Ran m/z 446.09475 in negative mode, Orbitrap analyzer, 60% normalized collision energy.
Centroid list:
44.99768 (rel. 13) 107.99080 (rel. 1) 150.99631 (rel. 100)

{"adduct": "[M+HCOO]-", "formula": "C20H20ClN3O2S", "fragments": "150.99631 C8H4ClO-", "smiles": "O=C(NCCn1cnc2ccsc2c1=O)C1(c2ccc(Cl)cc2)CCCC1"}
